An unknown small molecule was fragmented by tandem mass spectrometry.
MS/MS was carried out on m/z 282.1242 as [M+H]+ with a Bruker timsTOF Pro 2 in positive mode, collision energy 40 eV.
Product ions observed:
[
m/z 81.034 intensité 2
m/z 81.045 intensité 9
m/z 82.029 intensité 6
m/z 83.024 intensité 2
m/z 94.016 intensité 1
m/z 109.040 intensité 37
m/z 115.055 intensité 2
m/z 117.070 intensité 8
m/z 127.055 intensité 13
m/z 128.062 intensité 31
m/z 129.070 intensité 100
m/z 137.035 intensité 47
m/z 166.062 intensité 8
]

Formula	C16H15N3O2
Smiles	c1(C(=O)NC2C3Cc4ccccc4C32)ccc(OC)nn1
